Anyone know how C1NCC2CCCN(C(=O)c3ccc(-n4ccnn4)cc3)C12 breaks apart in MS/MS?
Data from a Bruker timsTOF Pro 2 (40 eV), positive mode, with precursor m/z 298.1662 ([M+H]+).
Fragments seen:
dominant (above 30% of base peak): 116.050 [C8H6N+] 144.045 [C9H6NO+]
intermediate (5-30%): 89.039 [C7H5+] 104.026
minor (below 5%): 75.024 [C6H3+]
CCS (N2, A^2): 176.7
